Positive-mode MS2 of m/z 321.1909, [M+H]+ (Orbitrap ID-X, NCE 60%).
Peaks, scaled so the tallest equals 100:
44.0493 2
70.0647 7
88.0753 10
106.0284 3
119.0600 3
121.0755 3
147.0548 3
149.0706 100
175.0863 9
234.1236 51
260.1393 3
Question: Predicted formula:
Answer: C16H24N4O3
Question: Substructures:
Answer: amide; alcohol; tertiary amine; aniline nitrogen; pyridine; piperazine; morpholine
Question: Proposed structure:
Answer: c1cc(N2CCN(CCO)CC2)ncc1C(=O)N1CCOCC1
